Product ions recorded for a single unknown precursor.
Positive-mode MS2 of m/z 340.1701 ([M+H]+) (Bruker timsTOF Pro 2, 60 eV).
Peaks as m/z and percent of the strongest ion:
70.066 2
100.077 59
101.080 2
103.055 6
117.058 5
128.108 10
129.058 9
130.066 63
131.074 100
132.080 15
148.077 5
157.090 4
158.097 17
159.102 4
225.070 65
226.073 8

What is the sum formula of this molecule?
C16H25N3O3S
Molecular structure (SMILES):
CNS(=O)(=O)c1ccc2c(c1)N(CCCN1CCOCC1)CC2
